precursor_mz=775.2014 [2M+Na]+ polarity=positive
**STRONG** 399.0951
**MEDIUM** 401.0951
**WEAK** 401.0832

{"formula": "C19H18F2N2O2S", "rdbe": "11", "instrument": "Bruker timsTOF Pro 2", "collision_energy": "60 eV", "ccs": "266.7"}
